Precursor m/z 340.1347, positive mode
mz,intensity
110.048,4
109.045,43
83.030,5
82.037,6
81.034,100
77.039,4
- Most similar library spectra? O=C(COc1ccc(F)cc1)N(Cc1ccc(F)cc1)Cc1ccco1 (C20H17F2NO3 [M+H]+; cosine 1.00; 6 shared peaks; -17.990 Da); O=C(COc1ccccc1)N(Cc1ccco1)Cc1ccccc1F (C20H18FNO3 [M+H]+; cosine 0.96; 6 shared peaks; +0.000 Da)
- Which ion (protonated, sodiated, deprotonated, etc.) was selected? [M+H]+
- What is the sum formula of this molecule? C20H18FNO3
- Which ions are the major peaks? 109.045 C7H6F+; 81.034 C5H5O+
- Output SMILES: O=C(COc1ccccc1)N(Cc1ccc(F)cc1)Cc1ccco1
- Name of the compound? N-[(4-fluorophenyl)methyl]-N-[(furan-2-yl)methyl]-2-phenoxyacetamide
- MS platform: Bruker timsTOF Pro 2
- Collision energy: 60 eV
- CCS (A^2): 180.4
